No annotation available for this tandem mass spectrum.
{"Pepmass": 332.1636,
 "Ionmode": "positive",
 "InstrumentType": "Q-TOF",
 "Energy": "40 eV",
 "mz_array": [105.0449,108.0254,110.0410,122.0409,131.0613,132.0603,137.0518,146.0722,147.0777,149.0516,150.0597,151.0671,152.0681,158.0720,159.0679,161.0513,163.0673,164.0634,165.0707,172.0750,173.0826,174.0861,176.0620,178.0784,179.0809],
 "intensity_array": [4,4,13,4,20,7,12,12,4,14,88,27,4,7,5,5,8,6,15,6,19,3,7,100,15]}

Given [M+H]+, one obtains M = 332.1636 - 1.0073 = 331.1563 Da.
44 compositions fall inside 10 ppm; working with C15H18FN7O (+1.9 ppm; RDBE 10).
Diagnostic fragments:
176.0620 C9H7FN3+, loss of C6H12N4O
173.0826 C9H9N4+, loss of C6H10FN3O
164.0634 C8H7FN3+, loss of C7H12N4O
122.0409 C7H5FN+, loss of C8H14N6O
110.0410 C6H5FN+, loss of C9H14N6O
Substructures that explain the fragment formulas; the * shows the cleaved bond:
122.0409 *CNc1ccc(F)c(*)c1
110.0410 *Nc1ccc(F)c(*)c1
The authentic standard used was N-[(5-tert-butyl-1,2,4-oxadiazol-3-yl)methyl]-4-fluoro-3-(5-methyl-1H-1,2,3,4-tetrazol-1-yl)aniline, C15H18FN7O, SMILES Cc1nnnn1-c1cc(NCc2noc(C(C)(C)C)n2)ccc1F.
